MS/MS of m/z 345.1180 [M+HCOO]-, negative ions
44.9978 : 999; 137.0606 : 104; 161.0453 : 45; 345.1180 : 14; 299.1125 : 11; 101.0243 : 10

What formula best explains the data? C14H20O7
Which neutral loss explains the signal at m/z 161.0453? C9H12O4
What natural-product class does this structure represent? Shikimates and Phenylpropanoids / Phenylethanoids (C6-C2)
Name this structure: Icariside D2
Translate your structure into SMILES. C1(CO)OC(Oc2ccc(CCO)cc2)C(O)C(O)C1O
MS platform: Orbitrap ID-X
Energy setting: NCE 20%
